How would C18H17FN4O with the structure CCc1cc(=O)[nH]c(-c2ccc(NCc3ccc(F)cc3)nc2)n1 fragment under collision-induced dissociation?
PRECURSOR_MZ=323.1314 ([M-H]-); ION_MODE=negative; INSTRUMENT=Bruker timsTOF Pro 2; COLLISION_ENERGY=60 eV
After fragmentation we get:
Intense (>30%): m/z 116.0256 / 213.0778 [C11H9N4O-] / 91.0302 [C5H3N2-]
Moderate (5-30%): m/z 186.0680 [C10H8N3O-] / 162.0661 / 171.0425 [C9H5N3O-]
Faint (<5%): m/z 65.0143 [C3HN2-]
Ion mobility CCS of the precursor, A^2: 189.1
